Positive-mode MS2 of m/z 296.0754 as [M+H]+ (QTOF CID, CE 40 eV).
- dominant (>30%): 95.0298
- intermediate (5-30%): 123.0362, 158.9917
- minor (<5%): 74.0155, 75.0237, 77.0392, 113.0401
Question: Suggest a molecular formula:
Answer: C14H14FNO3S
Question: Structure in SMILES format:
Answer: O=S(=O)(NCCOc1ccccc1)c1cccc(F)c1
